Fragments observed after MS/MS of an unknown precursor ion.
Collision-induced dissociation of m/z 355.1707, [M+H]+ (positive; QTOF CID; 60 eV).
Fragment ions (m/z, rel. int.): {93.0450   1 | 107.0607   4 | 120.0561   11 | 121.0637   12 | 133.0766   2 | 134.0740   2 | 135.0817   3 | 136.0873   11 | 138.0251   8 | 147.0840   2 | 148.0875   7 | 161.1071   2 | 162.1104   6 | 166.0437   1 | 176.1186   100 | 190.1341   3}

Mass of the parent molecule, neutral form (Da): 354.1627
Write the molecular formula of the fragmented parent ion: C18H23N6S+
Label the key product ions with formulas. 176.1186 C10H14N3+, 121.0637 C6H7N3+, 120.0561 C6H6N3+
What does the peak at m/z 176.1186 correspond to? C10H14N3+
Which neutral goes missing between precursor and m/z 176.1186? C8H9N3S
Q: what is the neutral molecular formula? C18H22N6S
Unsaturation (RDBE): 11
Key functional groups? aniline nitrogen, pyridine, piperidine, pyrazole, thiazole
Report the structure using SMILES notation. n1cc(N2CCCCC2)ccc1NCc1nc(-c2cnn(C)c2)cs1
